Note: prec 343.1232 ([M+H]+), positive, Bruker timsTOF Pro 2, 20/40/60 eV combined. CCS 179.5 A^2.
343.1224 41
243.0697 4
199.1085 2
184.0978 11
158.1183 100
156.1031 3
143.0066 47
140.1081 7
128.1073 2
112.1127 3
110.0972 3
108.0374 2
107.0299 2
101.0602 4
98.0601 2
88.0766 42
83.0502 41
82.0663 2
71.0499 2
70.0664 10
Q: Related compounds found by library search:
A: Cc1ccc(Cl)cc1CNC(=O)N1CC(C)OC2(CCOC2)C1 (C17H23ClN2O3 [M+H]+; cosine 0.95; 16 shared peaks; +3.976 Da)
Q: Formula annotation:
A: C16H20ClFN2O3
Q: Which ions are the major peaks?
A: 243.0697 C11H13ClFN2O+; 184.0978 C9H14NO3+; 158.1183 C8H16NO2+; 143.0066 C7H5ClF+; 140.1081 C8H14NO+; 88.0766 C4H10NO+; 83.0502 C5H7O+; 70.0664 C4H8N+
Q: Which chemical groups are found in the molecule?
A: urea; benzene ring; morpholine; aryl fluoride; aryl chloride
Q: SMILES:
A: CC1CN(C(=O)NCc2ccc(Cl)cc2F)CC2(CCOC2)O1
Q: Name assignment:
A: N-[(4-chloro-2-fluorophenyl)methyl]-7-methyl-2,6-dioxa-9-azaspiro[4.5]decane-9-carboxamide
